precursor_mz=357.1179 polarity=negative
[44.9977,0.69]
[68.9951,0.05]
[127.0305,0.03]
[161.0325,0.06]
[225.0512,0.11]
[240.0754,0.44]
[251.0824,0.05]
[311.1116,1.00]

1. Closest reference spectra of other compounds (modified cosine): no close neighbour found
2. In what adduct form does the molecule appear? [M+HCOO]-
3. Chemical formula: C14H15F3N4O
4. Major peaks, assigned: 311.1116 C14H14F3N4O-, 240.0754 C11H9F3N3-, 68.9951 CF3-
5. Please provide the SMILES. CCNC(=O)CN(C)c1nc(C(F)(F)F)nc2ccccc12
6. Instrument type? Orbitrap ID-X
7. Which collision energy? stepped or merged NCE 15/20/60
